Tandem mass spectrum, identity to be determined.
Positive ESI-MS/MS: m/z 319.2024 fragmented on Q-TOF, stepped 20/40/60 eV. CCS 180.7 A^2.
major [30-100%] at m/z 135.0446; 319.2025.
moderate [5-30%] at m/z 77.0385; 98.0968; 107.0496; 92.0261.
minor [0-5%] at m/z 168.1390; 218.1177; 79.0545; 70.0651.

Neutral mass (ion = [M+H]+): 319.2024 - 1.0073 = 318.1951 Da.
Mass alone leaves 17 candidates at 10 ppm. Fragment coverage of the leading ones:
C11H26N8OS +0.3 ppm, 100%
C18H26N2O3 +2.5 ppm, 100%
C13H24F2N6O -8.9 ppm, 99%
Result: C18H26N2O3 (+2.5 ppm, RDBE 7). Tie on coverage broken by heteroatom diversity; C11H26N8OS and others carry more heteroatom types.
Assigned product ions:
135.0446 C8H7O2+, loss of C10H20N2O; methylenedioxybenzyl or methoxybenzoyl
107.0496 C7H7O+, loss of C11H20N2O2
98.0968 C6H12N+, loss of C12H15NO3
92.0261 C6H4O+, loss of C12H23N2O2
77.0385 C6H5+, loss of C12H22N2O3; phenyl
The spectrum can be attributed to 4-methoxy-N-{1-[(oxolan-3-yl)methyl]piperidin-4-yl}benzamide, C18H26N2O3, c1cc(C(=O)NC2CCN(CC3CCOC3)CC2)ccc1OC.
